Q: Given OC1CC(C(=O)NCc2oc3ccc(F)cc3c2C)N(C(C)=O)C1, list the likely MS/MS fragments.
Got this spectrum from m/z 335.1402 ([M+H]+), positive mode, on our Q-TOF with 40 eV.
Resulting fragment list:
163.056	100
86.062	20
135.063	6
115.054	6
128.071	5
145.046	4
109.045	3
133.046	3
133.050	2
Collision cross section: 179.3
